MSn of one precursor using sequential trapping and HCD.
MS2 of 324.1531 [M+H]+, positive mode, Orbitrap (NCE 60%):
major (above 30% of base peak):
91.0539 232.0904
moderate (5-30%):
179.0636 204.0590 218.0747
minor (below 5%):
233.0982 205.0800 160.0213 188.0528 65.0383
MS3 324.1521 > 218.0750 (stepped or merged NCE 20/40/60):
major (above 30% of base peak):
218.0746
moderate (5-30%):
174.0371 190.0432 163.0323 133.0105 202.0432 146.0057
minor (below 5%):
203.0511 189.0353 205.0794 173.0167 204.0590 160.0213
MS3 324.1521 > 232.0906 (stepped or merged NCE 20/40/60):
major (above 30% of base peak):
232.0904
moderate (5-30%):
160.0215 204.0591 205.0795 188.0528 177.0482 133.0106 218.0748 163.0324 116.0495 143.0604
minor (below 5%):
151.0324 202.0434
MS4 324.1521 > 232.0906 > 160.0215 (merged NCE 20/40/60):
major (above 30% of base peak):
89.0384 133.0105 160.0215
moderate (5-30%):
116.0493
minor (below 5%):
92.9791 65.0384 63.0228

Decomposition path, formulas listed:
C19H22N3S+ -(C8H10)-> C11H12N3S+
C19H22N3S+ -(C7H8)-> C12H14N3S+ -(C3H8N2)-> C9H6NS+
formula: C19H21N3S
smiles: CCN(Cc1ccccc1)c1ncnc2sc3c(c12)CCCC3
